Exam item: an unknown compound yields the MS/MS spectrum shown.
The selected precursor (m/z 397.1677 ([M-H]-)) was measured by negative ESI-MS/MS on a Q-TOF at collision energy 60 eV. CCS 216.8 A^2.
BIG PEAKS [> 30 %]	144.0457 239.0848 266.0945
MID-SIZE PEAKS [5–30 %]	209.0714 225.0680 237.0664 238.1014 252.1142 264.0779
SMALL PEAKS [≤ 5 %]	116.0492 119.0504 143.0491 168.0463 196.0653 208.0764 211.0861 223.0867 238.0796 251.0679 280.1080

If [M-H]- is correct, the neutral compound is 397.1677 + 1.0073 = 398.1750 Da.
formula_candidates=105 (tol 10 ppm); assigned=C24H22N4O2; error=+1.8 ppm; rdbe=16
Main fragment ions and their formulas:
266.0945 C15H12N3O2-, loss of C9H9N
264.0779 C15H10N3O2-, loss of C9H11N
252.1142 C15H14N3O-, loss of C9H7NO
237.0664 C14H9N2O2-, loss of C10H12N2
225.0680 C13H9N2O2-, loss of C11H12N2
223.0867 C14H11N2O-, loss of C10H10N2O
209.0714 C13H9N2O-, loss of C11H12N2O
208.0764 C14H10NO-, loss of C10H11N3O
144.0457 C9H6NO-, loss of C15H15N3O
Suggested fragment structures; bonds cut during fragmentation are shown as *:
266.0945 *Oc1cccc(C=Cc2nc3c(c(=O)[nH]2)CN(*)CC3)c1
264.0779 *Oc1cccc(C=Cc2nc3c(c(=O)[nH]2)CN(*)CC3)c1
252.1142 *c1cccc(C=Cc2nc3c(c(=O)[nH]2)CN(*)CC3)c1
208.0764 *c1cccc(OCc2cccc(C#N)c2)c1
Identified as CN1CCc2nc(C=Cc3cccc(OCc4cccc(C#N)c4)c3)[nH]c(=O)c2C1 (molecular formula C24H22N4O2).
